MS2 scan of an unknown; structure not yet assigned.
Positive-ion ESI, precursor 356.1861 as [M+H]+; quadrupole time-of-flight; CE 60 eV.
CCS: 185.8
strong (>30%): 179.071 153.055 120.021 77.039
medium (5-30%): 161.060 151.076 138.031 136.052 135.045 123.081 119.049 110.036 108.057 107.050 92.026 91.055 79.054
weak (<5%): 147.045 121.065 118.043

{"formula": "C21H25NO4", "groups": "methoxy; secondary amine; benzene ring", "smiles": "C1COC(c2ccccc2)C1CNCc1cc(OC)c2c(c1)OCCO2"}
